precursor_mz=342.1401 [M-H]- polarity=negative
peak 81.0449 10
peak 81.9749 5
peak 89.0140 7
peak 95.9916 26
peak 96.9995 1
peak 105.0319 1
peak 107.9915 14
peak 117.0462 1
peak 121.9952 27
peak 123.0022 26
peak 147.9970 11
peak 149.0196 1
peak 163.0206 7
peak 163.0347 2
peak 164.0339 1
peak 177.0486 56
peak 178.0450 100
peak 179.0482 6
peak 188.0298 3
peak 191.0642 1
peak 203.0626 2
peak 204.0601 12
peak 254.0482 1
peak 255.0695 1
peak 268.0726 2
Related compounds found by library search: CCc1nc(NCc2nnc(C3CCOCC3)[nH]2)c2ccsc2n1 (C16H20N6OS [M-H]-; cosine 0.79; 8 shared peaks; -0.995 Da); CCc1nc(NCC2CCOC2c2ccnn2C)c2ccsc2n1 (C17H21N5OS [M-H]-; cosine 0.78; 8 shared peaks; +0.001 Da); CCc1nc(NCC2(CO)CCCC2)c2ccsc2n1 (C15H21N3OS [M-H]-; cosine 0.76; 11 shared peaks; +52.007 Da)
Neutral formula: C17H21N5OS
Label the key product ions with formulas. 204.0601 C10H10N3S-; 178.0450 C8H8N3S-; 177.0486 C9H9N2S-; 147.9970 C6H2N3S-; 89.0140 C5HN2-; 81.0449 C4H5N2-
Functional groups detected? thiophene; pyrazole; pyrimidine
Predicted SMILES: CCc1nc(NC2CCCOC2c2cnn(C)c2)c2ccsc2n1
Which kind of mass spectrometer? Bruker timsTOF Pro 2
Which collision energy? 60 eV
Collision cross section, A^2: 184.0
